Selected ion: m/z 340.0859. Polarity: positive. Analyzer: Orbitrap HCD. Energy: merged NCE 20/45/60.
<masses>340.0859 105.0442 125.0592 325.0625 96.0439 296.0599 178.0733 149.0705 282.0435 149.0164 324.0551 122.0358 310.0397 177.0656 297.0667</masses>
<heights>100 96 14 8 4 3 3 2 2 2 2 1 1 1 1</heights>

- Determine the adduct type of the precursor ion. [M+H]+
- So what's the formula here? C16H13N5O2S
- Elucidated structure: n1ccccc1-c1nnc2sc(-c3cc(OC)cc(OC)c3)nn12
